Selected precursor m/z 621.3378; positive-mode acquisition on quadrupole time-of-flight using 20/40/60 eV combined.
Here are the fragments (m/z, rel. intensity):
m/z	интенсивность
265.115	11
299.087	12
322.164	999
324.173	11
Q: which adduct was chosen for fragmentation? [2M+Na]+. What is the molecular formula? C16H21N5O. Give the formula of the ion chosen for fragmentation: C32H42N10NaO2+.
